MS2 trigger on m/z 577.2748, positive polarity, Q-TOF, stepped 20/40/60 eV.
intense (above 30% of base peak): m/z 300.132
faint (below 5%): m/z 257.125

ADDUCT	[2M+Na]+
FORMULA	C14H19N3O3
SMILES	COc1ccc2c(c1NC(=O)CCNC(N)=O)CCC2
NAME	3-(carbamoylamino)-N-(5-methoxy-2,3-dihydro-1H-inden-4-yl)propanamide
